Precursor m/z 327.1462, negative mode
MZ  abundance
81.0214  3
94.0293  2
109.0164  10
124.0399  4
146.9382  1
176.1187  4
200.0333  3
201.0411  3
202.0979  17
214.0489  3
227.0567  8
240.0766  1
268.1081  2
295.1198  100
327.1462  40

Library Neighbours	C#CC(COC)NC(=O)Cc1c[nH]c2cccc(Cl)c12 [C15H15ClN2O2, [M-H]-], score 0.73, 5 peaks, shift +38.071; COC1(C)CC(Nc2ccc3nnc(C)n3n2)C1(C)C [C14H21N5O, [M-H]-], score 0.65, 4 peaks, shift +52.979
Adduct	[M-H]-
Candidate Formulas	C17H20N4O3 (-0.2 ppm), C9H22ClFN8O2 (-1.1 ppm), C17H28O2S2 (+1.2 ppm), C14H24ClF3N2O (+1.7 ppm), C12H23F3N4OS (-3.0 ppm); 22 CHNOPSFCl formulas within 5 ppm
Formula	C17H20N4O3
Fragments	295.1198 C16H15N4O2-, 227.0567 C11H7N4O2-, 202.0979 C11H12N3O-
Smiles	COc1cc[nH]c(=O)c1C(=O)Nc1cc(C2CC3CCC2C3)[nH]n1
Instrument	Orbitrap ID-X
Collision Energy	NCE 20/30/60 merged
